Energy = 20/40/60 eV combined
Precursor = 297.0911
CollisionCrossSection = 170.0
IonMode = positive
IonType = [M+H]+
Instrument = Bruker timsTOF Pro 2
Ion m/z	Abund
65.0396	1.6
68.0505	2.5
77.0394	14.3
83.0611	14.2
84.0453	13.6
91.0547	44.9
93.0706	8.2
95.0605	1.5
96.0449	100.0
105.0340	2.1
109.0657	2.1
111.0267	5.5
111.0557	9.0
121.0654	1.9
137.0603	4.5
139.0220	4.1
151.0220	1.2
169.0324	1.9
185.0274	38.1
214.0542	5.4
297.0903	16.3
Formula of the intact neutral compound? C13H16N2O4S. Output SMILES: COc1ccc(C)cc1S(=O)(=O)NCc1ocnc1C.
